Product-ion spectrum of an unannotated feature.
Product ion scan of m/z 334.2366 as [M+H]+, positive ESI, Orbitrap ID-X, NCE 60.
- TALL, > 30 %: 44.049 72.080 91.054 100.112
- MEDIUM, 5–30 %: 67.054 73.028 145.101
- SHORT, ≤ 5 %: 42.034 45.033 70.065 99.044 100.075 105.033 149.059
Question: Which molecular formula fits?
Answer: C20H31NO3
Question: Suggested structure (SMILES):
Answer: C1(C(=O)OCCOCCN(CC)CC)(c2ccccc2)CCCC1
Question: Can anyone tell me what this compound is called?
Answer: carbetapentane
